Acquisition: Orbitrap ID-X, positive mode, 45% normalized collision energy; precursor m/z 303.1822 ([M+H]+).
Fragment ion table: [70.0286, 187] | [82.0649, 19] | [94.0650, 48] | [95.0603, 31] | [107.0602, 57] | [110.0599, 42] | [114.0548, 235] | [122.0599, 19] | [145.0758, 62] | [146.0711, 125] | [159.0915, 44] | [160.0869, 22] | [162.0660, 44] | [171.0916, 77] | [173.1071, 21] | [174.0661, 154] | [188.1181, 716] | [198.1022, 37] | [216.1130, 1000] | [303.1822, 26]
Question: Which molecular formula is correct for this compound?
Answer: C16H22N4O2
Question: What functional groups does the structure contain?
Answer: urea, pyridine, morpholine, pyrrolidine
Question: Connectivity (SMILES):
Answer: O=C(N1CCOCC1)N1CCC2CN(c3ccccn3)CC21
